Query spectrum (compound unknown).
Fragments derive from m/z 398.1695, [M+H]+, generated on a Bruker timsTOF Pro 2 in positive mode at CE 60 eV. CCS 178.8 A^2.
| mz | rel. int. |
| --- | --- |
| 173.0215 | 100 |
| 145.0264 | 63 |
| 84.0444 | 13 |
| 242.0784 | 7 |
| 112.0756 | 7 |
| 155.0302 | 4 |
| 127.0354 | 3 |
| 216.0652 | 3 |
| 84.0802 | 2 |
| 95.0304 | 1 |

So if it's [M+H]+, the molecule itself is 398.1695 - 1.0073 = 397.1622 Da.
Accurate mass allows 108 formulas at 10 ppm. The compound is C19H22F3N3O3 (+2.3 ppm, 9 rings plus double bonds).
So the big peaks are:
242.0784 C12H11F3NO+, loss of C7H12N2O2
173.0215 C8H4F3O+, loss of C11H19N3O2
145.0264 C7H4F3+, loss of C12H19N3O3
112.0756 C6H10NO+, loss of C13H13F3N2O2
84.0444 C4H6NO+, loss of C15H17F3N2O2
Fragment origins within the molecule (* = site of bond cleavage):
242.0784 *CCN(CC*)C(=O)c1cccc(C(F)(F)F)c1
173.0215 *C(=O)c1cccc(C(F)(F)F)c1
145.0264 *c1cccc(C(F)(F)F)c1
112.0756 *C1CC(=O)N(CC)C1
Correct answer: N1(CC)CC(C(=O)N2CCN(C(=O)c3cccc(C(F)(F)F)c3)CC2)CC1=O with formula C19H22F3N3O3
